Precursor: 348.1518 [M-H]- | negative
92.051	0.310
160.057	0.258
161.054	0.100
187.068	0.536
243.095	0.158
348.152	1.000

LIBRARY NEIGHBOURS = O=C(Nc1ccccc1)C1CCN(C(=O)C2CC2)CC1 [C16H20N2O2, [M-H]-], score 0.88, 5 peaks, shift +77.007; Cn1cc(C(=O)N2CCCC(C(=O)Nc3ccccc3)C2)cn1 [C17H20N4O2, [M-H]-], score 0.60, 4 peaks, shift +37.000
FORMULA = C21H20FN3O
PRECURSOR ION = C21H19FN3O-
FRAGMENTS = 243.095 C14H12FN2O-, 187.068 C11H8FN2-, 161.054 C9H6FN2-, 160.057 C10H7FN-
SMILES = c12ccc(F)cc1nc(N1CCCC(C(=O)Nc3ccccc3)C1)cc2
INSTRUMENT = Bruker timsTOF Pro 2
COLLISION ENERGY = stepped 20/40/60 eV
CCS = 189.2
